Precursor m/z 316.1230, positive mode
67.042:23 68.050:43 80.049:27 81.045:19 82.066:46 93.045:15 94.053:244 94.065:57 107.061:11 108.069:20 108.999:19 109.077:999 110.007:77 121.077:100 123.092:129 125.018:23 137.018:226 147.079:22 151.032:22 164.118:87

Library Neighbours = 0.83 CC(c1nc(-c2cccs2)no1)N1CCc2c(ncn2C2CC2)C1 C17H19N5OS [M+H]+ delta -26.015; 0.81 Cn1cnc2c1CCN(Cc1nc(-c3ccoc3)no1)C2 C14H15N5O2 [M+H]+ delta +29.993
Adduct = [M+H]+
Candidate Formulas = C15H17N5OS (+1.1 ppm), C10H12F3N9 (-3.3 ppm), C17H18ClN3O (+6.0 ppm); 42 CHNOPSFCl formulas within 10 ppm
Formula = C15H17N5OS
Smiles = CC(c1nc(-c2cccs2)no1)N1CCc2c(ncn2C)C1
Name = 5-(1-{1-methyl-1H,4H,5H,6H,7H-imidazo[4,5-c]pyridin-5-yl}ethyl)-3-(thiophen-2-yl)-1,2,4-oxadiazole
Instrument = Bruker timsTOF Pro 2
Collision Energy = 60 eV
Ccs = 164.2
